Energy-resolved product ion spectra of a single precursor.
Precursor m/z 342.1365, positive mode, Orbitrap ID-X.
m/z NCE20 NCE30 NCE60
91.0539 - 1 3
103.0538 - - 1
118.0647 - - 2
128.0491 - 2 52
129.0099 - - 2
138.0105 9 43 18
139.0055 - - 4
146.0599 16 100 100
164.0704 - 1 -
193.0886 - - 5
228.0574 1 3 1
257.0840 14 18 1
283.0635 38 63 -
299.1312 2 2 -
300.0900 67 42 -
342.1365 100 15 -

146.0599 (C9H8NO+) becomes the base peak at high energy, while 342.1365 (C19H21ClN3O+) holds that role at low energy.
- Anyone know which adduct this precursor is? [M+H]+
- Assign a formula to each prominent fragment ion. 300.0900 C16H15ClN3O+, 283.0635 C16H12ClN2O+, 257.0840 C15H14ClN2+, 146.0599 C9H8NO+, 138.0105 C7H5ClN+, 128.0491 C9H6N+
- Elemental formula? C19H20ClN3O
- Identify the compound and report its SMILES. CC(C)NC(=O)N1CC(c2ccccc2)C(c2ccc(Cl)cc2)=N1
